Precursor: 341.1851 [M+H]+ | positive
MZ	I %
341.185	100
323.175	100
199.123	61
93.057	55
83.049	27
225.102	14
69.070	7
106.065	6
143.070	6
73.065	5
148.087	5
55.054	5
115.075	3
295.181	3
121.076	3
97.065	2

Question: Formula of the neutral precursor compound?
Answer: C20H24N2O3
Question: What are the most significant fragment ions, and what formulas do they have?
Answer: 323.175 C20H23N2O2+; 225.102 C14H13N2O+; 199.123 C13H15N2+; 143.070 C7H11O3+; 106.065 C7H8N+; 93.057 C6H7N+; 83.049 C5H7O+; 69.070 C5H9+
Question: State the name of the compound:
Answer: 3,3-dimethyl-5-oxo-5-{3-[2-(4-pyridinyl)ethyl]anilino}pentanoic acid
Question: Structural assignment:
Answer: CC(C)(CC(=O)O)CC(=O)Nc1cccc(CCc2ccncc2)c1
Question: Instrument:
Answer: Orbitrap ID-X
Question: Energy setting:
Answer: stepped or merged NCE 20/30/45/60
